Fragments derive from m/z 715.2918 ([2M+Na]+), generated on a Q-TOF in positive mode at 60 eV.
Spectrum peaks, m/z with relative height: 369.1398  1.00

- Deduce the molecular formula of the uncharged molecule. C16H21F3N2O3
- Structure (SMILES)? CN1CCC(N(C)CC(O)COc2ccccc2C(F)(F)F)C1=O
